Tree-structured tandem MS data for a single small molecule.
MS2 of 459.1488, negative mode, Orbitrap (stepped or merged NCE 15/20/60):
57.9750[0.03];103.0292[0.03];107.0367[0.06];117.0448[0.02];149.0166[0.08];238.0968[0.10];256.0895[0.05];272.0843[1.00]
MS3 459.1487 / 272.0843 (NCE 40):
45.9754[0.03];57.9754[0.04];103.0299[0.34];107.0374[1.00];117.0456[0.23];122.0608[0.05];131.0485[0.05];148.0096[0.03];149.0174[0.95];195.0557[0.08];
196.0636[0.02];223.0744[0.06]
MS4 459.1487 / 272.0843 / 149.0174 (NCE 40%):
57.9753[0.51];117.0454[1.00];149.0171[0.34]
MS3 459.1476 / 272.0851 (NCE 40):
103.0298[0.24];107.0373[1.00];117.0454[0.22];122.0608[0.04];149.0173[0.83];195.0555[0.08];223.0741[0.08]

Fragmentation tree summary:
C25H23N4O3S-, minus C11H9NO2 gives C14H14N3OS-
Q: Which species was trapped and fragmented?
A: [M-H]-
Q: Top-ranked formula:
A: C25H24N4O3S
Q: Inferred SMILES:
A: COc1ccc(N2C(=O)C(CC(=O)Nc3cccc(C)c3)N(Cc3ccncc3)C2=S)cc1
